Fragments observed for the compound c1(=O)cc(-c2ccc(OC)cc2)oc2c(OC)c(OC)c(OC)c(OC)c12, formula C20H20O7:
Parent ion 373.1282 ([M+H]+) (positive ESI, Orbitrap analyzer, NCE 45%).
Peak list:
# m/z (Th)	Abund	label
211.024	0.055
271.061	0.024
297.076	0.138	C17H13O5+
300.063	0.055
315.086	0.042	C17H15O6+
325.071	0.085	C18H13O6+
328.058	0.064
343.081	1.000	C18H15O7+
358.105	0.025	C19H18O7+
